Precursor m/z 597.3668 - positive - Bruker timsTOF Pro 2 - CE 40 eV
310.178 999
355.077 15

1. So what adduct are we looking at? [2M+Na]+
2. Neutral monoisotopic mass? 287.1885
3. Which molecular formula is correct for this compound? C18H25NO2
